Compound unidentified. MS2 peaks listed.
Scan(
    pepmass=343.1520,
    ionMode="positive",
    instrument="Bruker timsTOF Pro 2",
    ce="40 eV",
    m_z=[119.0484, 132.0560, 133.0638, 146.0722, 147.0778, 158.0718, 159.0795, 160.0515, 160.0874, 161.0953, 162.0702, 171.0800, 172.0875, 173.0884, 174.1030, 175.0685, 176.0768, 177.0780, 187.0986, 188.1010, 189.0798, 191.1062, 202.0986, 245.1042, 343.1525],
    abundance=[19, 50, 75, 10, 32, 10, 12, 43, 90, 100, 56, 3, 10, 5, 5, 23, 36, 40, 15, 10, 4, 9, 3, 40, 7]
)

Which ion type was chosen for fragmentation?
[M+H]+
Neutral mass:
342.1440
Deduce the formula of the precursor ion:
C16H19N6O3+
Fragment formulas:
160.0874 C9H10N3+; 160.0515 C8H6N3O+; 132.0560 C7H6N3+
Label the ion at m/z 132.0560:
C7H6N3+
Anyone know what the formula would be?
C16H18N6O3
Double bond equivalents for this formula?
11
Structure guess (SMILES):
Cn1cc(OC2COCC2NC(=O)c2cncc3ncn(C)c23)cn1
Annotated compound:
1-methyl-N-[(3S,4S)-4-[(1-methyl-1H-pyrazol-4-yl)oxy]oxolan-3-yl]-1H-imidazo[4,5-c]pyridine-7-carboxamide
